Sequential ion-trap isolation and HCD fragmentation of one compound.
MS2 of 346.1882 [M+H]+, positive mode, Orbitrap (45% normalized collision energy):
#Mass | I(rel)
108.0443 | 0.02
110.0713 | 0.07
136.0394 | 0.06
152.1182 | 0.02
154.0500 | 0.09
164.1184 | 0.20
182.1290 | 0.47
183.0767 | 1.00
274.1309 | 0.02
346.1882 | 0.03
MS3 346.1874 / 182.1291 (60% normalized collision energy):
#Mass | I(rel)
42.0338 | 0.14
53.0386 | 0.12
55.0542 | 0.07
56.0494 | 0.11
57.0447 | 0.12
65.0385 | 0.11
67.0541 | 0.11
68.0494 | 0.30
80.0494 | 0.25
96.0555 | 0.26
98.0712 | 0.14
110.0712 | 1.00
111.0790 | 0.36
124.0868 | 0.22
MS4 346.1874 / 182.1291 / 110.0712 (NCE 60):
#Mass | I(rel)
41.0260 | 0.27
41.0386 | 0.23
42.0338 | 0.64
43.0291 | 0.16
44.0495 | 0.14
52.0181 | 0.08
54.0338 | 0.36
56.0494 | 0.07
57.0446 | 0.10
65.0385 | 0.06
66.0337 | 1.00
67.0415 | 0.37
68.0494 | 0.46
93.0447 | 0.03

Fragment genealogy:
C17H24N5O3+, minus C8H8N2O2 gives C9H16N3O+, minus C4H8O gives C5H8N3+
1. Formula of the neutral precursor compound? C17H23N5O3
2. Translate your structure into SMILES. Cc1nn(C)c(=O)c(C(=O)Nc2cc(C3CCCOC3)nn2C)c1C
